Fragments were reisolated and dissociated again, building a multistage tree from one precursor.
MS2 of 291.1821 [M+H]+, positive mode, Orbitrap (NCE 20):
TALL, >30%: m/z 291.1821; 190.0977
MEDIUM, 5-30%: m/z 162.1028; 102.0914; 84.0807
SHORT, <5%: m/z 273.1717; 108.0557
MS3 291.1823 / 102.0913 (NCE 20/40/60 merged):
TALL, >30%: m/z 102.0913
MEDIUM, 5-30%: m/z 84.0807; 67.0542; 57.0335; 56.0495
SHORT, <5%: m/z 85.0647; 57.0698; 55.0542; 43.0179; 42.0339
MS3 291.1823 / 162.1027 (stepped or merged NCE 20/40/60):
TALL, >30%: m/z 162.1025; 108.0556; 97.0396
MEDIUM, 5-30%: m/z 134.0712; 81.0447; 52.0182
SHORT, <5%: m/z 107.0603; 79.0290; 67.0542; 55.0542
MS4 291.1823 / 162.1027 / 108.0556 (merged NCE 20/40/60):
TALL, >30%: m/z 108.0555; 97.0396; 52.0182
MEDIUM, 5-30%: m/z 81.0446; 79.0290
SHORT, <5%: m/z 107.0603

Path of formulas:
C15H23N4O2+, minus C10H11N3O gives C5H12NO+
C15H23N4O2+, minus C6H11NO2 gives C9H12N3+, minus C4H6 gives C5H6N3+
- From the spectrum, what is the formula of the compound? C15H22N4O2
- Enter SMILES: O=C(C1CCN(c2cnccn2)CC1)N1CCCC1CO
